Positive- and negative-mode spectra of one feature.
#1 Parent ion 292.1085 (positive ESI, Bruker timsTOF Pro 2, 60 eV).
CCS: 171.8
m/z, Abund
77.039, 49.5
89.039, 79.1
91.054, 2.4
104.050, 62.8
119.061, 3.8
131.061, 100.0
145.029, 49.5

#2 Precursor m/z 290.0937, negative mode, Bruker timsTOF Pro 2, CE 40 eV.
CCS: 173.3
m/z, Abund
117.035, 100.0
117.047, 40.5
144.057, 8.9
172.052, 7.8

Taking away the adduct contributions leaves 291.1012 from 292.1085 as [M+H]+, 291.1010 from 290.0937 as [M-H]-.
Q: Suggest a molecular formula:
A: C17H13N3O2
Q: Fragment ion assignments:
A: from the [M-H]- precursor, 172.052 C9H6N3O-; 144.057 C8H6N3-; 117.047 C7H5N2-; 117.035 C8H5O-
Q: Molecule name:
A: N-[(1H-1,3-benzodiazol-2-yl)methyl]-1-benzofuran-2-carboxamide
Q: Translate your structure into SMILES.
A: O=C(NCc1nc2ccccc2[nH]1)c1cc2ccccc2o1
